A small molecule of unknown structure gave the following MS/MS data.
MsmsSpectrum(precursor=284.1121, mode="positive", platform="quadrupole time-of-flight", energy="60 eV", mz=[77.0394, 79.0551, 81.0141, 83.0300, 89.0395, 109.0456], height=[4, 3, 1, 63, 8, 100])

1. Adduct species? [M+H-H2O]+
2. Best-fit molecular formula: C14H20FNO3S
3. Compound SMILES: C1(O)(CN(C)S(=O)(=O)c2cccc(F)c2C)CCCC1
